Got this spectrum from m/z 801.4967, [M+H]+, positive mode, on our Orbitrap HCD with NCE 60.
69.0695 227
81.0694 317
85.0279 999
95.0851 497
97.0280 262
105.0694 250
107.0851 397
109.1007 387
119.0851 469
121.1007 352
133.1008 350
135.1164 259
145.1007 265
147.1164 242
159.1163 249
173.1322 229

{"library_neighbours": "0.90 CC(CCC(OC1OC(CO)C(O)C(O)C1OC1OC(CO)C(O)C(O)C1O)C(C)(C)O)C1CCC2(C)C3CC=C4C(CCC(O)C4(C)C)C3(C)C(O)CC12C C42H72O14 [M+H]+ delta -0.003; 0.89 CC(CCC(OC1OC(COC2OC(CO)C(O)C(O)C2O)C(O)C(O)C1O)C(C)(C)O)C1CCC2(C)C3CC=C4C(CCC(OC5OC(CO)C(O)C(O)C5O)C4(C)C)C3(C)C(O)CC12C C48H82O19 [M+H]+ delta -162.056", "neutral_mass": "800.4922", "formula": "C42H72O14", "precursor_ion": "C42H73O14+", "rdbe": "7", "class": "Lipids and lipid-like molecules > Steroids and steroid derivatives", "groups": "alcohol; glycoside; steroid-type tetracycle", "smiles": "CC(CCC(OC1OC(COC2OC(CO)C(O)C(O)C2O)C(O)C(O)C1O)C(C)(C)O)C1CCC2(C)C3CC=C4C(CCC(O)C4(C)C)C3(C)C(O)CC12C", "name": "Mogroside IIA1"}
